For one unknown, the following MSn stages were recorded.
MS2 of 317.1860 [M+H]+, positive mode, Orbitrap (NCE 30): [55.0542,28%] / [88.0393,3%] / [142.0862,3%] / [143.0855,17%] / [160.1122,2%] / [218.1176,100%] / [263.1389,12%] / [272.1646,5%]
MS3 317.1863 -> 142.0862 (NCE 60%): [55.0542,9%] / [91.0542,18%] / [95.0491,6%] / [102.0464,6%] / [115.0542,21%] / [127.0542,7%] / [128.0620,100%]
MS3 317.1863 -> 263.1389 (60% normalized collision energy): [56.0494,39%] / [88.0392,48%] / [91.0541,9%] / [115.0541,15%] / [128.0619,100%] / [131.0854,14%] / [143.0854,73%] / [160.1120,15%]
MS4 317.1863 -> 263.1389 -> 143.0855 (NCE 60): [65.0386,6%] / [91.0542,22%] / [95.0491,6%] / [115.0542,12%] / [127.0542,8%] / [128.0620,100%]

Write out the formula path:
C18H25N2O3+ -(C11H13NO)-> C7H12NO2+
C18H25N2O3+ -(C4H6)-> C14H19N2O3+ -(C3H8N2O3)-> C11H11+
Q: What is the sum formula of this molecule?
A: C18H24N2O3
Q: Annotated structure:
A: NC(=O)C1(c2ccccc2)CCN(C(=O)COCC2CC2)CC1
